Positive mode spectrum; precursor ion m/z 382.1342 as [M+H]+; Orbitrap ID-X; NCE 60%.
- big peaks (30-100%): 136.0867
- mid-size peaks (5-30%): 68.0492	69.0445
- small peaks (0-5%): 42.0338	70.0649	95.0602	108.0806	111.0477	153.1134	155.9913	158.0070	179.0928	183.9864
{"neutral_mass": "381.1271", "formula": "C16H20FN5O3S", "rdbe": "9", "smiles": "CCS(=O)(=O)c1cc(F)ccc1NC(=O)NC1CCCn2nc(C)nc21"}
